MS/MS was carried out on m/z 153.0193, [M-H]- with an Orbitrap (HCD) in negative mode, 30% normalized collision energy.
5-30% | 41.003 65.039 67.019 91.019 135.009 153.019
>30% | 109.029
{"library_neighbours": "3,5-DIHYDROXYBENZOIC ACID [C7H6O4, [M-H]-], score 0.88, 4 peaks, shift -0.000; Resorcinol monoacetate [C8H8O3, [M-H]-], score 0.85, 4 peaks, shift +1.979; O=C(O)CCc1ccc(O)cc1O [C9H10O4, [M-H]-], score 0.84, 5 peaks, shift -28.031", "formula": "C7H6O4", "neutral_losses": "H2O (water) to 135.009, CO2 (carbon dioxide) to 109.029", "class": "Benzene and substituted derivatives / Benzoic acids and derivatives", "smiles": "O=C(O)c1c(O)cccc1O", "name": "2,6-DIHYDROXYBENZOIC ACID", "reported_from": "Olea europaea"}
